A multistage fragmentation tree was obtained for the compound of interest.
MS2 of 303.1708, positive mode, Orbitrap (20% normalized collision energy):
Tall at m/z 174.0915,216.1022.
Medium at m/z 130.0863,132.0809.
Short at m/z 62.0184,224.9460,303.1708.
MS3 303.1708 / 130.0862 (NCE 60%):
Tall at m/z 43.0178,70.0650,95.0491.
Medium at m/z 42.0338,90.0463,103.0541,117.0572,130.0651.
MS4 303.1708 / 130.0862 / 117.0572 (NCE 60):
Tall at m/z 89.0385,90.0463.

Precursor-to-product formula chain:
C17H23N2O3+, minus C11H11NO gives C6H12NO2+
Question: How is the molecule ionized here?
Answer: [M+H]+
Question: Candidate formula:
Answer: C17H22N2O3
Question: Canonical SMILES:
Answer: CC(=O)N1CCc2ccccc2C1CC(=O)N1CC(C)(O)C1
